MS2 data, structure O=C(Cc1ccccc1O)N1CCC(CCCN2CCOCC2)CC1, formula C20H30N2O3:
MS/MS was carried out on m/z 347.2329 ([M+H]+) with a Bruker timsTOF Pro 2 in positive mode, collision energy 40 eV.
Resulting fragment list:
{"peak_list": {"100.0764": [3, "C5H10NO+"], "107.0498": [27, "C7H7O+"], "124.1129": [4, "C8H14N+"], "126.1286": [100, "C8H16N+"], "135.0452": [4, "C8H7O2+"], "184.1695": [4, "C11H22NO+"], "196.1702": [13, "C12H22NO+"], "213.1968": [30, "C12H25N2O+"], "242.1544": [8, "C16H20NO+"], "329.2228": [19, "C20H29N2O2+"]}}
CCS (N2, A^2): 174.3
